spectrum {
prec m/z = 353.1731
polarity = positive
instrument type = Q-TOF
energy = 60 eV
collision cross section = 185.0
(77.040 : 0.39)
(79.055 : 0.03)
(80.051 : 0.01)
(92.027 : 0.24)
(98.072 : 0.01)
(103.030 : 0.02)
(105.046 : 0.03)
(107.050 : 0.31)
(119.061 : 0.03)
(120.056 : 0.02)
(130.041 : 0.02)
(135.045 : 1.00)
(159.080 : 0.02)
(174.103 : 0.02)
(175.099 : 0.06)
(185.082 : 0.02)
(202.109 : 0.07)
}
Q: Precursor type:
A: [M+H]+
Q: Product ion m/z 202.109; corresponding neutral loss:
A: C8H9NO2
Q: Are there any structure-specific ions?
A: 135.045 = methylenedioxybenzyl or methoxybenzoyl, 77.040 = phenyl
Q: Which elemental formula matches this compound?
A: C18H20N6O2
Q: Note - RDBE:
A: 12
Q: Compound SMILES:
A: CCc1nc(C2CN(C(=O)c3ccc(OC)cc3)Cc3cn[nH]c32)n[nH]1
Q: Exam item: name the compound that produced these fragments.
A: 3-ethyl-5-[5-(4-methoxybenzoyl)-2H,4H,5H,6H,7H-pyrazolo[4,3-c]pyridin-7-yl]-4H-1,2,4-triazole
